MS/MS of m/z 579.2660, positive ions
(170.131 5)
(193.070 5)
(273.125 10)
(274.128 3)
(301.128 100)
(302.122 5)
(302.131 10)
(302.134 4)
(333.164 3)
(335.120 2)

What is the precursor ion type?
[2M+Na]+
Predicted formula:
C13H18N4O3
Major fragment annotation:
301.128 C13H18N4NaO3+
Translate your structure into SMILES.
CC1(C(=O)O)CCN(C(=O)Cn2cc(C3CC3)nn2)C1
Which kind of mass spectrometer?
Bruker timsTOF Pro 2
Energy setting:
40 eV
Collision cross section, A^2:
224.6
